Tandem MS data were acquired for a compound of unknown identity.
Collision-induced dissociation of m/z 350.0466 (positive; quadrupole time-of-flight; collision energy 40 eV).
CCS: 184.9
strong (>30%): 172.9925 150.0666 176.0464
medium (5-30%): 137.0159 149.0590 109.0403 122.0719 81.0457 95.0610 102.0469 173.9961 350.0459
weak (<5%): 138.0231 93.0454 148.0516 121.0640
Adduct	[M+H]+
Formula	C16H13Cl2N3O2
Smiles	Cc1noc2ncc(NC(=O)C(C)c3ccc(Cl)c(Cl)c3)cc12
